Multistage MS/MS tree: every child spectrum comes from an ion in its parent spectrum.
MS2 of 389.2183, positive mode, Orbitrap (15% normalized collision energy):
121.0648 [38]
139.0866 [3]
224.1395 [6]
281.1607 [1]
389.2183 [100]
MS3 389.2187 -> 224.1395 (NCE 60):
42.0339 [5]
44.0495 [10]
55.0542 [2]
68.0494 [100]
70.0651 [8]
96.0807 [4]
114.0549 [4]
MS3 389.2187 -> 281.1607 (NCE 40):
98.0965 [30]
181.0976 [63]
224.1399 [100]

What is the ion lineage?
C20H29N4O4+ -(C9H11NO2)-> C11H18N3O2+
C20H29N4O4+ -(C7H8O)-> C13H21N4O3+
Q: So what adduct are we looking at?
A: [M+H]+
Q: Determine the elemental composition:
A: C20H28N4O4
Q: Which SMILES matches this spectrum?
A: COc1ccc(CNC(=O)CN2CCC(N3C(=O)OC4CNCC43)CC2)cc1
